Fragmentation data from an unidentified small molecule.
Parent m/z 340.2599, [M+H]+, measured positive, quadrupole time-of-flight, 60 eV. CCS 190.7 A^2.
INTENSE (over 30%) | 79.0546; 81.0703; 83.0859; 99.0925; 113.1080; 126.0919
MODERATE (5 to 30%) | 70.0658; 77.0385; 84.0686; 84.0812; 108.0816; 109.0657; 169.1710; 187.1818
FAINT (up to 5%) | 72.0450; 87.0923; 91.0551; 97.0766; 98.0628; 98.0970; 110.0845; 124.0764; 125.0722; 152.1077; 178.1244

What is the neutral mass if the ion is [M+H]+? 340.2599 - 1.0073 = 339.2526 Da.
Of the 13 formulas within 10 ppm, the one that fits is C18H33N3O3 (+1.3 ppm, RDBE 4).
Diagnostic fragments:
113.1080 C6H13N2+, loss of C12H21NO3
99.0925 C5H11N2+, loss of C13H23NO3
83.0859 C6H11+, loss of C12H23N3O3
81.0703 C6H9+, loss of C12H25N3O3
79.0546 C6H7+, loss of C12H27N3O3
So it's C1(C(N)=O)CCC(C(=O)N2CCN(CC(O)C(C)(C)C)CC2)CC1, which fits C18H33N3O3.
